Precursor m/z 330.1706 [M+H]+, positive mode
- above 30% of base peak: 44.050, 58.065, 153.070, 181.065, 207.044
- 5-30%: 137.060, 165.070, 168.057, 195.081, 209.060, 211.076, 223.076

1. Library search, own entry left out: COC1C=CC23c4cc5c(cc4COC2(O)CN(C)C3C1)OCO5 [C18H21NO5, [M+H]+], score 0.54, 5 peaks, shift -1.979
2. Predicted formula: C19H23NO4
3. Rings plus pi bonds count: 9
4. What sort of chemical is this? Alkaloids and derivatives > Morphinans
5. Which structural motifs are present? ketone; phenol; methoxy; tertiary amine; benzene ring; piperidine
6. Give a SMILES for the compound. C123CCN(C)C(Cc4ccc(OC)c(O)c41)C2C=C(OC)C(=O)C3
7. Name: Sinomenine
8. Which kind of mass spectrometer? Orbitrap ID-X
9. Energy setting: NCE 60%
